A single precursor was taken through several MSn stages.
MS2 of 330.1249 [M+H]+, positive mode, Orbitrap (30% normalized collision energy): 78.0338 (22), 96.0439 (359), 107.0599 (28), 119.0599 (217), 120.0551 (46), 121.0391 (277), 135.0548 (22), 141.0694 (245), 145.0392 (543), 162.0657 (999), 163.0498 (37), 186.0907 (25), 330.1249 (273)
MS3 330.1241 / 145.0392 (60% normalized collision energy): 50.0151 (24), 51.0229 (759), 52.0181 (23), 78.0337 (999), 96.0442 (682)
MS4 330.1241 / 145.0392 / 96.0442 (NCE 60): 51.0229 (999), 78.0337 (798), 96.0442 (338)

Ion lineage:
C20H16N3O2+, minus C12H11NO gives C8H5N2O+
- Formula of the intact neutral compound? C20H15N3O2
- What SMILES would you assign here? O=C(Cc1cccc2ccccc12)Nc1cc(-c2ccccn2)no1
- Library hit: 2-(NAPHTHALEN-1-YL)-N-[3-(PYRIDIN-2-YL)-1,2-OXAZOL-5-YL]ACETAMIDE
